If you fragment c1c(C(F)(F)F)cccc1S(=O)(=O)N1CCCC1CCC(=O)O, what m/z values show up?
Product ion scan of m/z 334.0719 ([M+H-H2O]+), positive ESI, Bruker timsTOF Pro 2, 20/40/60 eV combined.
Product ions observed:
95.0295 8
96.0812 2 C6H10N+
124.0762 8 C7H10NO+
125.0201 3 C7H3F2+
145.0264 100 C7H4F3+
173.0325 11
208.9883 14 C7H4F3O2S+
334.0724 39 C14H15F3NO3S+
